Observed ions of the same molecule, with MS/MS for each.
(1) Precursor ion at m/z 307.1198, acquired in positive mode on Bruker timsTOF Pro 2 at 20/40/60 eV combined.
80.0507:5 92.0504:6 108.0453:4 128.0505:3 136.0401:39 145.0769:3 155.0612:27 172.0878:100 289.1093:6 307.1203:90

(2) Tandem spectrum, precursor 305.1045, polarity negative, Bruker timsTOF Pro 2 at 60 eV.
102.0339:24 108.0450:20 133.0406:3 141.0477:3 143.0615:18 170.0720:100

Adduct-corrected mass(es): 306.1125 from 307.1198 as [M+H]+, 306.1118 from 305.1045 as [M-H]-.
Question: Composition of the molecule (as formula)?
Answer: C17H14N4O2
Question: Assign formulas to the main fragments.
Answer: from the [M-H]- precursor, 170.0720 C10H8N3-, 108.0450 C6H6NO-
Question: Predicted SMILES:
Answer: [nH]1cc(C(=O)Nc2ccc(-c3ccccn3)cn2)c(=O)cc1C
